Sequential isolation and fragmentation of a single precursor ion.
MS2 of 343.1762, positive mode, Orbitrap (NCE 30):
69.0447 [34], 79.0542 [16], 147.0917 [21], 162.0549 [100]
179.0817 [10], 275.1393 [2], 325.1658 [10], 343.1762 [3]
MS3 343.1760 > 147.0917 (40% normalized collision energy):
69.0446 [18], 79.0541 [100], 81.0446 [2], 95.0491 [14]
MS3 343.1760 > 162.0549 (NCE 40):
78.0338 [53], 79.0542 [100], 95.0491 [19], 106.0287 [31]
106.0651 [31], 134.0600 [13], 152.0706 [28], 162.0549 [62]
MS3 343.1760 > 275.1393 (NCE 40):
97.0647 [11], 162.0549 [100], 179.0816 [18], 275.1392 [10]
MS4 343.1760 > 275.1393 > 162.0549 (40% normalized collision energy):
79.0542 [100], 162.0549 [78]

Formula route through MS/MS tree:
C18H23N4O3+ -(C9H12N2O3)-> C9H11N2+
C18H23N4O3+ -(C9H15N3O)-> C9H8NO2+
C18H23N4O3+ -(C3H4N2)-> C15H19N2O3+ -(C6H11NO)-> C9H8NO2+
Question: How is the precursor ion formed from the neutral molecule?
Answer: [M+H]+
Question: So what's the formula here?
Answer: C18H22N4O3
Question: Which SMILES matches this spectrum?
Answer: O=C(NC1CC(Cn2cccn2)CC1O)c1cnc2c(c1)CCCO2
